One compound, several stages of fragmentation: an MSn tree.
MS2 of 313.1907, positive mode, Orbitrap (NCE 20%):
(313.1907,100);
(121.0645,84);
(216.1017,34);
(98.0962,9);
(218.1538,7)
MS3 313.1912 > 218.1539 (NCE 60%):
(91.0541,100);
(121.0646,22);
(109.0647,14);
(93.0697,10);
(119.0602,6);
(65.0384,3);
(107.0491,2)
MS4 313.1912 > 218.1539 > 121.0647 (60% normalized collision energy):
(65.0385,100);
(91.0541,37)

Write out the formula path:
C19H25N2O2+ -(C5H5NO)-> C14H20NO+ -(C6H11N)-> C8H9O+
Question: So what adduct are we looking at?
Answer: [M+H]+
Question: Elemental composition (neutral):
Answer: C19H24N2O2
Question: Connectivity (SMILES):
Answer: COc1ccccc1CN1CCCC(COc2ccncc2)C1
